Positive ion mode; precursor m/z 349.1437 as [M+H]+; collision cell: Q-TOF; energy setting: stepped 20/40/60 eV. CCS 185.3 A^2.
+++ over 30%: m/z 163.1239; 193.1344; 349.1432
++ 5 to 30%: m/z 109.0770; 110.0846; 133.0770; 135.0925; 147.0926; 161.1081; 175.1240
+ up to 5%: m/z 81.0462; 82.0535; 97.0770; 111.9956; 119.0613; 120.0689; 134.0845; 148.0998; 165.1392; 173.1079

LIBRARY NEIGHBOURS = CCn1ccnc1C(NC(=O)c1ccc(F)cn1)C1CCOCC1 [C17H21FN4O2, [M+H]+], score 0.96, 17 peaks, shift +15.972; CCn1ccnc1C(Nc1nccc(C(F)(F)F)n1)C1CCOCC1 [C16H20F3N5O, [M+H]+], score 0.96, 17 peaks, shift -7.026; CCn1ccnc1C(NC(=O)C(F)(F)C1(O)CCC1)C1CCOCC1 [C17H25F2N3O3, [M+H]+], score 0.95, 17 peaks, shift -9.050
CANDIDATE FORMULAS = C14H22ClFN4O3 (-0.1 ppm), C17H21ClN4O2 (+3.2 ppm), C14H25Cl2F3N2 (+5.0 ppm); 82 CHNOPSFCl formulas within 10 ppm
FORMULA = C17H21ClN4O2
PRECURSOR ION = C17H22ClN4O2+
SMILES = CCn1ccnc1C(NC(=O)c1ccc(Cl)cn1)C1CCOCC1
NAME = 5-chloro-N-[(1-ethyl-1H-imidazol-2-yl)(oxan-4-yl)methyl]pyridine-2-carboxamide
